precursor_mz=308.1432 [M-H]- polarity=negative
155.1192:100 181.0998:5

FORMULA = C15H23N3O2S
FRAGMENTS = 181.0998 C9H13N2O2-, 155.1192 C8H15N2O-
GROUPS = amide; urea; thiophene
SMILES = Cc1ccc(CNC(=O)NCC(=O)NC2CCCCC2)s1
INSTRUMENT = Bruker timsTOF Pro 2
COLLISION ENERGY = 20/40/60 eV combined
CCS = 177.3
